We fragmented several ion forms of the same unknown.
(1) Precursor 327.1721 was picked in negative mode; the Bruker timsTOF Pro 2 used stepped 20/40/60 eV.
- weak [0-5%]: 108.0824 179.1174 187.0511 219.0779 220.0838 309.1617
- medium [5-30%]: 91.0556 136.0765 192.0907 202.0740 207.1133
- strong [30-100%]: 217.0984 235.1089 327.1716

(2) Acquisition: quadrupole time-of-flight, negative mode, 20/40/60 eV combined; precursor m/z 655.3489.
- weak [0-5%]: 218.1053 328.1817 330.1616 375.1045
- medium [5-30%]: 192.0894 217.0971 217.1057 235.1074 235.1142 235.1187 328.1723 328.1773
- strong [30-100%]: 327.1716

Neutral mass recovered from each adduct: 328.1794 from 327.1721 as [M-H]-, 328.1781 from 655.3489 as [2M-H]-.
formula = C19H24N2O3
fragments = from the [2M-H]- precursor, 327.1716 C19H23N2O3-, 235.1074 C12H15N2O3-, 217.0971 C12H13N2O2-
smiles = CC(C)c1cc(C(=O)N(C)CC(O)Cc2ccccc2)cc(O)n1
